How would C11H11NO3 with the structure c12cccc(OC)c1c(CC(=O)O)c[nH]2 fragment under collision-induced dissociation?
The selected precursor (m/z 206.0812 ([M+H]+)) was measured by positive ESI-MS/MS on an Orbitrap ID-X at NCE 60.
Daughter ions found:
strong (>30%): 103.0539 130.0648
medium (5-30%): 95.0488 117.0569 128.0491 132.0804 145.0519 148.0753 160.0753
weak (<5%): 77.0382 104.0491 105.0695 132.0441 146.0596
